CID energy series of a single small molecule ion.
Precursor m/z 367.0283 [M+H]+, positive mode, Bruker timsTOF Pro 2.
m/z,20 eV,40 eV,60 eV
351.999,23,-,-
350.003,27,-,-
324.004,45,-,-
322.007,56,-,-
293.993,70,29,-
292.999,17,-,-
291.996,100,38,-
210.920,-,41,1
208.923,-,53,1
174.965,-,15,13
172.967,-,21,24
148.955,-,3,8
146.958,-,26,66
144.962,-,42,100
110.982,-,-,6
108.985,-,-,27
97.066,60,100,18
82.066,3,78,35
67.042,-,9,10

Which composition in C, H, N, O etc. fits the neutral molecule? C13H16Cl2N2O4S. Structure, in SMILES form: NC(=O)C1(CNS(=O)(=O)c2cc(Cl)ccc2Cl)CCOCC1.
